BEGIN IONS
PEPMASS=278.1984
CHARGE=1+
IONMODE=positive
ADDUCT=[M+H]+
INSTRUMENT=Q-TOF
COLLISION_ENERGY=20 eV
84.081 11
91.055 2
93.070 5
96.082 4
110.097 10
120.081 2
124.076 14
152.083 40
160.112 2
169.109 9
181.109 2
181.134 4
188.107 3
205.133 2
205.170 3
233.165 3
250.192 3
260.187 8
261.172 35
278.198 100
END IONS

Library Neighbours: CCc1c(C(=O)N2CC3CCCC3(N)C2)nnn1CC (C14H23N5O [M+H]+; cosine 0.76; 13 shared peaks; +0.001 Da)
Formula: C14H23N5O
Precursor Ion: C14H24N5O+
Fragments: 261.172 C14H21N4O+; 260.187 C14H22N5+; 169.109 C7H13N4O+; 152.083 C7H10N3O+; 124.076 C7H10NO+; 110.097 C7H12N+; 93.070 C7H9+; 84.081 C5H10N+
Neutral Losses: H3N (ammonia) to 261.172; H2O (water) to 260.187
Smiles: CCc1c(C(=O)NC2CC(N)C23CCC3)nnn1CC
